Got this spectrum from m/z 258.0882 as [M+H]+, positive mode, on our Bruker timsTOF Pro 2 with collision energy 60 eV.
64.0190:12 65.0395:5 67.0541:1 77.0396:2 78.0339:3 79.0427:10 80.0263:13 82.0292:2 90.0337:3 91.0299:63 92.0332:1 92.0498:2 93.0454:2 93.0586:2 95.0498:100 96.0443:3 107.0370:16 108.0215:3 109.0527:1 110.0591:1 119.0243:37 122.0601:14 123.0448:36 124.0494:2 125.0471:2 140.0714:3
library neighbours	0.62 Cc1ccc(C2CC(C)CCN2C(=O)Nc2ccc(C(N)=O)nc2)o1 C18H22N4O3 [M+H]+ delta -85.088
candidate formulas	C13H11N3O3 (+3.4 ppm), C7H12N7O2P (+7.4 ppm), C8H20ClN3S2 (+8.6 ppm), C10H15N3O3S (-9.7 ppm); 22 CHNOPSFCl formulas within 10 ppm
formula	C13H11N3O3
precursor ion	C13H12N3O3+
smiles	COc1ccc(O)c(NC(=O)c2cc(C#N)c[nH]2)c1
